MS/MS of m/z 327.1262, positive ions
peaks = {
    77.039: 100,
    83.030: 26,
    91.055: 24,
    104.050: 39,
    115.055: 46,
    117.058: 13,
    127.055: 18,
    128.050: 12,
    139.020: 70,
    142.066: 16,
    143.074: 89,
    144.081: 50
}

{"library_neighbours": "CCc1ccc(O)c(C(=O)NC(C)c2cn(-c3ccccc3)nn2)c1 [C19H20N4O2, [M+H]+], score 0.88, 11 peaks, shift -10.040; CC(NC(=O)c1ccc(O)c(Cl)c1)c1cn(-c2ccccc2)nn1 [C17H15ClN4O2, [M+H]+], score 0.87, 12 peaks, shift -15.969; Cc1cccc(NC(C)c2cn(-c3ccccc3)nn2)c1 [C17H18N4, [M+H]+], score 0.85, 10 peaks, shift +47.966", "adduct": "[M+H]+", "formula": "C17H15FN4O2", "fragments": "142.066 C7H9FNO+; 139.020 C7H4FO2+; 128.050 C6H7FNO+; 83.030 C5H4F+", "smiles": "CC(NC(=O)c1ccc(O)cc1F)c1cn(-c2ccccc2)nn1", "name": "2-fluoro-4-hydroxy-N-[1-(1-phenyl-1H-1,2,3-triazol-4-yl)ethyl]benzamide", "instrument": "Bruker timsTOF Pro 2", "collision_energy": "60 eV", "ccs": "177.2"}
